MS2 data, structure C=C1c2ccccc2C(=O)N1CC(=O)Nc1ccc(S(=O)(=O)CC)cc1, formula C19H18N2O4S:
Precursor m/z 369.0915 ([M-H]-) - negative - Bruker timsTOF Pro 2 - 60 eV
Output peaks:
Peak m/z: 144.0454 107.0378 118.0299 155.0048 91.0431 130.0674 158.0608 101.0391 184.0425 117.0211 184.0381 92.0553
Rel. Int.: 100 81 72 66 61 16 9 6 5 5 3 3
annotation: [C9H6NO-] - [C7H4NO-] [C6H5NO2S-] [C6H5N-] [C9H8N-] [C10H8NO-] [C8H5-] [C8H10NO2S-] - - -
Ion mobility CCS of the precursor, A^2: 193.5
